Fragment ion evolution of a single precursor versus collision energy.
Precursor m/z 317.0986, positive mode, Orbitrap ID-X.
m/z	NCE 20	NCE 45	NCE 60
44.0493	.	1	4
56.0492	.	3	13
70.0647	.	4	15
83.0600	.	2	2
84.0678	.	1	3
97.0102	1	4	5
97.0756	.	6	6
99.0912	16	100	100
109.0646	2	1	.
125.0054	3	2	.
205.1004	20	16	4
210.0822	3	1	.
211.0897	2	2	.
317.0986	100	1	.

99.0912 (C5H11N2+) becomes the base peak at high energy, while 317.0986 (C13H21N2O3S2+) holds that role at low energy.
Which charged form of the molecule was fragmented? [M+H]+. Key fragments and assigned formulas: 205.1004 C8H17N2O2S+, 99.0912 C5H11N2+, 70.0647 C4H8N+, 56.0492 C3H6N+. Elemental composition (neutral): C13H20N2O3S2. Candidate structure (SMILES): CCCS(=O)(=O)N1CCN(CC(=O)c2cccs2)CC1.
